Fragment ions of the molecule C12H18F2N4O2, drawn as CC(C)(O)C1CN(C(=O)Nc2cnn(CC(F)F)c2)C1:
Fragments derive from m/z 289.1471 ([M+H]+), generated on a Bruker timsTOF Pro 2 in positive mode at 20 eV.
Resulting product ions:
98.0969 6
174.0481 88
203.0749 100
271.1369 29
289.1481 44
